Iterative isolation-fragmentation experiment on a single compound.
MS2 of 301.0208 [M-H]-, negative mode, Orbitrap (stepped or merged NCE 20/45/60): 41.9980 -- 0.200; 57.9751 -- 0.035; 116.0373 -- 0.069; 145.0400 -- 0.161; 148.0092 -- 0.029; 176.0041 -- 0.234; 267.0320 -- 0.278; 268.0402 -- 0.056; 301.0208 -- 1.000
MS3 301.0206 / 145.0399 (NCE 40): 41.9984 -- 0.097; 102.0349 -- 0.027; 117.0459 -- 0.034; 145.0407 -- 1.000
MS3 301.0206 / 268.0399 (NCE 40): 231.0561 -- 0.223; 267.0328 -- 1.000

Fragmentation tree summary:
C15H10ClN2OS-, minus C7H5ClS gives C8H5N2O-
C15H10ClN2OS-, minus HS gives C15H9ClN2O-
- Give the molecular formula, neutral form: C15H11ClN2OS
- Connectivity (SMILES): O=c1nc(SCc2cccc(Cl)c2)[nH]c2ccccc12
